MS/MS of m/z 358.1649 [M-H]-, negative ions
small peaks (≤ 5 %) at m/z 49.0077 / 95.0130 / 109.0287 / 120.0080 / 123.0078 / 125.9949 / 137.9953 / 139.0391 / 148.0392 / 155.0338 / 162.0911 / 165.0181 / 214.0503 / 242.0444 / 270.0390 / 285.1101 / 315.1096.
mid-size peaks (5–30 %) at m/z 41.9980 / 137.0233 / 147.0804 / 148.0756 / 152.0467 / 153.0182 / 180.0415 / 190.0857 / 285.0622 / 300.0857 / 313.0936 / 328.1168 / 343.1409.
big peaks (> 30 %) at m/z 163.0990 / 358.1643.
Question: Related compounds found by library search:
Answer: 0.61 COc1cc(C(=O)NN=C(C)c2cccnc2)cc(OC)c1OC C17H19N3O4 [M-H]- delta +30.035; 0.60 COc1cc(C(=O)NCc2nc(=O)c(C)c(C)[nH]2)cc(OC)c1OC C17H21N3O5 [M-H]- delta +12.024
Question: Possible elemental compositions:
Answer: C13H28ClF2N5S (-0.1 ppm), C15H25F4NO4 (+0.6 ppm), C20H25NO5 (-3.1 ppm), C15H29Cl2F2N3 (+4.2 ppm); 27 CHNOPSFCl formulas within 5 ppm
Question: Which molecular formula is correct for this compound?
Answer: C20H25NO5
Question: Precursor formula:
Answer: C20H24NO5-
Question: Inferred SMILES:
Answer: COc1cc(C(=O)Nc2cc(C)c(O)cc2C(C)C)cc(OC)c1OC
Question: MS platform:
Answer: Orbitrap ID-X
Question: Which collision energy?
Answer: NCE 20/45/60 merged
